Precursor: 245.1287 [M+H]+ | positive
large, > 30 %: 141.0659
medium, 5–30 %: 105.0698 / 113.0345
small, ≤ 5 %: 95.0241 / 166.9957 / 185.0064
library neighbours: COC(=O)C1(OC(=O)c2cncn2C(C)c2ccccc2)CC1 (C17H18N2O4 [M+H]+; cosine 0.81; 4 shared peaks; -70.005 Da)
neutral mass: 244.1212
formula: C14H16N2O2
precursor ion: C14H17N2O2+
fragments: 141.0659 C6H9N2O2+; 113.0345 C4H5N2O2+; 105.0698 C8H9+
groups: ester; benzene ring; imidazole
smiles: CCOC(=O)c1cncn1C(C)c1ccccc1
name: Etomidate
instrument: Orbitrap ID-X
collision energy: NCE 15%
